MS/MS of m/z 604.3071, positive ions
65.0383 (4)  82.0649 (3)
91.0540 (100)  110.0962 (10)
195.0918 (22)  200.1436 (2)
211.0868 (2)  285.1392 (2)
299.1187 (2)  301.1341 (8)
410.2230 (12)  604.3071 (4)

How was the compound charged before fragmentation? [M+H]+
What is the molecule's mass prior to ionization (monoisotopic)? 603.2998
Which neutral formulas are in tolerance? C40H37N5O (0.0 ppm), C39H41NO5 (+2.2 ppm), C22H47FN7O7PS (+3.1 ppm), C26H43ClF5N5O3 (+3.9 ppm); 184 CHNOPSFCl formulas within 5 ppm
Based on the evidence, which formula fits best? C40H37N5O
Formula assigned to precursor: C40H38N5O+
Predicted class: Organoheterocyclic compounds > Benzimidazoles > Phenylbenzimidazoles
Which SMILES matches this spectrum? c1ccc(Cn2c(-c3ccc(OCC(C4CCNCC4)n4c(-c5ccccc5)nc5ccccc54)cc3)nc3ccccc32)cc1
What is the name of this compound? Deltarasin
Instrument: Orbitrap ID-X
Which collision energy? NCE 20/45/60 merged
